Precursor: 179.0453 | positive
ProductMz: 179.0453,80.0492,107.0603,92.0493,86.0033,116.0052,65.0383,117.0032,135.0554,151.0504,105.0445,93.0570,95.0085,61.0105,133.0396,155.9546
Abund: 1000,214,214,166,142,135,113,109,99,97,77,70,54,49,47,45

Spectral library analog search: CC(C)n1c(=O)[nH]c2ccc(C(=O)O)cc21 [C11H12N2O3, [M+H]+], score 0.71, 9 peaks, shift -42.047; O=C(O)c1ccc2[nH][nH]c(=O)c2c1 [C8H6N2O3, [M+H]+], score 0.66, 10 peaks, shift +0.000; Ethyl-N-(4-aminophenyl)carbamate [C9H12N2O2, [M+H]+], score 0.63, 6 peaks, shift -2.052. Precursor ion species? [M+H]+. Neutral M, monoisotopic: 178.0378. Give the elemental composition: C8H6N2O3. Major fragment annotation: 151.0504 C7H7N2O2+; 135.0554 C7H7N2O+; 133.0396 C7H5N2O+; 107.0603 C6H7N2+; 105.0445 C6H5N2+. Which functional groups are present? carboxylic acid; benzene ring; imidazole. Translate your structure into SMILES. O=C(O)c1ccc2[nH]c(=O)[nH]c2c1. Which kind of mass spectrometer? Orbitrap ID-X. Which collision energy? merged NCE 20/45/60.
